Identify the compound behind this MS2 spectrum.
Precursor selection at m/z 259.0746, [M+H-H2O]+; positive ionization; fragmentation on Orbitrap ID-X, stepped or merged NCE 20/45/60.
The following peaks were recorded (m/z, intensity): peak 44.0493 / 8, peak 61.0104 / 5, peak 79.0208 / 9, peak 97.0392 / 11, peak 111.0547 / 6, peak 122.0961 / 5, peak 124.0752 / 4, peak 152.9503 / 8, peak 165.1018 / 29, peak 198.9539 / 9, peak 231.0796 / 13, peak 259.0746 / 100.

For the [M+H-H2O]+ case the neutral comes to 259.0746 + 17.0033 = 276.0779 Da.
Even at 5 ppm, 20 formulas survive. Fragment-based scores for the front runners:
C10H16N2O5S -0.4 ppm, 84%
C12H13N4O2P +1.0 ppm, 44%
C9H14FN4O3P -3.1 ppm, 71%
C10H14ClFN4O2 -3.8 ppm, 71%
The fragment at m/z 79.0208 argues against C9H14FN4O3P, since only C10H16N2O5S gives a fit, namely C2H7OS+.
Formula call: C10H16N2O5S | -0.4 ppm | RDBE 4
So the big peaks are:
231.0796 C9H15N2O3S+, loss of carbon monoxide (CO)
165.1018 C9H13N2O+, loss of CH2O3S
124.0752 C7H10NO+, loss of C3H5NO3S
122.0961 C8H12N+, loss of C2H3NO4S
111.0547 C5H7N2O+, loss of C5H8O3S
97.0392 C4H5N2O+, loss of C6H10O3S
79.0208 C2H7OS+, loss of C8H8N2O3
61.0104 C2H5S+, loss of C8H10N2O4
44.0493 C2H6N+, loss of C8H9NO4S
Explained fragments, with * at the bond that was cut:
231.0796 *CCCCC1C2NC(=O)NC2CS1(=O)=O
97.0392 *CC1NC(=O)NC1*
The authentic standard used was Biotin sulfone, C10H16N2O5S, SMILES C(CCC1C2NC(=O)NC2CS1(=O)=O)CC(=O)O.
